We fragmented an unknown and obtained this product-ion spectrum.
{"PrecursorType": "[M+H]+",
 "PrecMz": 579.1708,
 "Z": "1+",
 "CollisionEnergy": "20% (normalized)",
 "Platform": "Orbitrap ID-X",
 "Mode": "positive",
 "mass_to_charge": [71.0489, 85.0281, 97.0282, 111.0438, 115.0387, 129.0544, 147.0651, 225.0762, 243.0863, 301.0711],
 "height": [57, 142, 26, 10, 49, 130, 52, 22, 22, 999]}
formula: C27H30O14
groups: phenol, alcohol, methoxy, glycoside, benzene ring
smiles: COc1cc(O)c2c(=O)c(OC3OC(CO)C(O)C3OC3OC(C)C(O)C(O)C3O)c(-c3ccc(O)cc3)oc2c1
